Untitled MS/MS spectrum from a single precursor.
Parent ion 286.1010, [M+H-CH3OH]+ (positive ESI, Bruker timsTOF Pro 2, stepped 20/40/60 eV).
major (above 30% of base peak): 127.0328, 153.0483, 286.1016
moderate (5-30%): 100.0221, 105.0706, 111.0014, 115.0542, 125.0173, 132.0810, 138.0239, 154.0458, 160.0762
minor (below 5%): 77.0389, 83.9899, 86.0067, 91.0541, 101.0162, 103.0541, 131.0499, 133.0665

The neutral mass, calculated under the [M+H-CH3OH]+ assumption, is 286.1010 + 31.0189 = 317.1199 Da.
49 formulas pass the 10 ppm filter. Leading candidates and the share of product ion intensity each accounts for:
C16H19N3O2S +0.4 ppm, 96%
C15H21ClFNO3 +1.7 ppm, 87%
C14H21FNO4P +2.3 ppm, 87%
C13H20FN3O3S -3.2 ppm, 96%
C9H16FN9OS +5.3 ppm, 89%
Candidate C16H19N3O2S preferred (+0.4 ppm, RDBE 9); candidates such as C13H20FN3O3S achieve the same coverage only with more heteroatom kinds.
Main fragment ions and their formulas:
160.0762 C10H10NO+, loss of C5H6N2S
153.0483 C7H9N2S+, loss of C8H7NO
138.0239 C6H6N2S+, loss of C9H10NO
132.0810 C9H10N+, loss of C6H6N2OS
131.0499 C9H7O+, loss of C6H9N3S
127.0328 C5H7N2S+, loss of C10H9NO
125.0173 C5H5N2S+, loss of C10H11NO
111.0014 C4H3N2S+, loss of C11H13NO
105.0706 C8H9+, loss of C7H7N3OS
This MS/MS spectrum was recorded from COC(C(=O)N1CCN(c2nccs2)CC1)c1ccccc1, which has the formula C16H19N3O2S.
